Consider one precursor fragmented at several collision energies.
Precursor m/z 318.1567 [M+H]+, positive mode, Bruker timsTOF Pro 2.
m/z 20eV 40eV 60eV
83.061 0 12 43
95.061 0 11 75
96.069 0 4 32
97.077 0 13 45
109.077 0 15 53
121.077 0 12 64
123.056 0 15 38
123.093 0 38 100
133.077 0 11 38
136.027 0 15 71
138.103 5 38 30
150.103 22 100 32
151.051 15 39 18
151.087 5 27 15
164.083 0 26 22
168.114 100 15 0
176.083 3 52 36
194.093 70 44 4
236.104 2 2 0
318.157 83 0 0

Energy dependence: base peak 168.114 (C8H14N3O+) at low CE -> 123.093 (C7H11N2+) at high CE.
1. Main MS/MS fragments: 194.093 C9H12N3O2+, 176.083 C9H10N3O+, 168.114 C8H14N3O+, 164.083 C8H10N3O+, 151.087 C8H11N2O+, 151.051 C7H7N2O2+, 150.103 C8H12N3+, 138.103 C7H12N3+
2. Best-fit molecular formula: C15H19N5O3
3. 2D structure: COc1ncccc1NC(=O)NC1CCOC1c1nccn1C
